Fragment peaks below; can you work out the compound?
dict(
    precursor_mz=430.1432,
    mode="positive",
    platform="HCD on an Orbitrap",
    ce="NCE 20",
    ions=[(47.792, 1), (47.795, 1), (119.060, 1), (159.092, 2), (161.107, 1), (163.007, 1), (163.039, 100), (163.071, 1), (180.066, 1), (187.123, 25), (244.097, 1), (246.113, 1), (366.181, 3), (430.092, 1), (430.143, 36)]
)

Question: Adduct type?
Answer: [M+H]+
Question: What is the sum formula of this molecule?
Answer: C21H23N3O5S
Question: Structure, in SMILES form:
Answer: CN1c2ccccc2N(C2CCN(C(=O)c3cccc4c3OCCO4)CC2)S1(=O)=O
